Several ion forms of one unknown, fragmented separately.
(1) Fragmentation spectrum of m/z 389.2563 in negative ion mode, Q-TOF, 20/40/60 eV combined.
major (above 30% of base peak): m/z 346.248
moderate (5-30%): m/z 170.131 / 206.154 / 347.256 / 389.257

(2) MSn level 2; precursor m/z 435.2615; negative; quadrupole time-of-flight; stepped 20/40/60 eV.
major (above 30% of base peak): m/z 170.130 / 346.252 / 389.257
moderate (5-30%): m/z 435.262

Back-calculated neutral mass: 390.2636 from 389.2563 as [M-H]-, 390.2633 from 435.2615 as [M+HCOO]-.
Molecular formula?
C21H34N4O3
Fragmentation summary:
from the [M-H]- precursor, 347.256 C20H33N3O2-, 346.248 C20H32N3O2-, 206.154 C13H20NO-, 170.131 C8H16N3O-
Please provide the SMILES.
C(C(=O)NCC(=O)NCC1CCCN(C(N)=O)C1)C12CC3CC(CC(C3)C1)C2
